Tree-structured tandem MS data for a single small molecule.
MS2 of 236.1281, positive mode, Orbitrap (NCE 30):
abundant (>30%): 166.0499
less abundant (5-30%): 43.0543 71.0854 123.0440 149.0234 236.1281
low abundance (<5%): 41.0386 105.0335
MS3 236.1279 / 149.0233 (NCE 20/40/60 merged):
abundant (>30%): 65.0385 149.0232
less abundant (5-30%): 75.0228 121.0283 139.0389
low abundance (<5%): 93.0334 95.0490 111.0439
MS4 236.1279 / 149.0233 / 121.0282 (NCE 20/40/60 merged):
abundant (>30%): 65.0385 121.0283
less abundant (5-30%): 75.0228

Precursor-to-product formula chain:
C13H18NO3+, minus C5H13N gives C8H5O3+, minus CO gives C7H5O2+
ADDUCT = [M+H]+
FORMULA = C13H17NO3
SMILES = CC(C)(C)CNC(=O)c1ccc(C(=O)O)cc1
